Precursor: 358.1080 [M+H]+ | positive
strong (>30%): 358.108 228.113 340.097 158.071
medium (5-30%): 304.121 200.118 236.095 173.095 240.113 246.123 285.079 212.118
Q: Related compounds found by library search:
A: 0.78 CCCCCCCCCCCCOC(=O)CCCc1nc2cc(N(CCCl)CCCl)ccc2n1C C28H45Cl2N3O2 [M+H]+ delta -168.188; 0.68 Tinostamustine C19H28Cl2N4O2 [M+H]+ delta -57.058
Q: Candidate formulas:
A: C16H21Cl2N3O2 (-1.0 ppm), C11H21Cl2F4N3O (+2.6 ppm), C12H16FN7O3S (-3.4 ppm), C12H22ClFN3O4P (-3.7 ppm), C13H20N5O3PS (-4.8 ppm); 48 CHNOPSFCl formulas within 5 ppm
Q: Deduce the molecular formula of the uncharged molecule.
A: C16H21Cl2N3O2
Q: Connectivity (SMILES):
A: Cn1c(CCCC(=O)O)nc2cc(N(CCCl)CCCl)ccc21
Q: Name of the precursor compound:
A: Bendamustine
Q: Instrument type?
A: Orbitrap ID-X, MSn scans merged into one pseudo-MS2
Q: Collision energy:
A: NCE 20/40/45/60 merged
